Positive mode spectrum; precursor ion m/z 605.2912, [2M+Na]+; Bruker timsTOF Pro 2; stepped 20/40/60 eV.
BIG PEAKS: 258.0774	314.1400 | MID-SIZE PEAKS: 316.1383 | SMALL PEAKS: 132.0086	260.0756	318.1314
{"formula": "C13H25NO4S", "fragments": "314.1400 C13H25NNaO4S+, 258.0774 C9H17NNaO4S+", "smiles": "O=S(=O)(CCNC(=O)C1(O)CCCCC1)C(C)(C)C"}
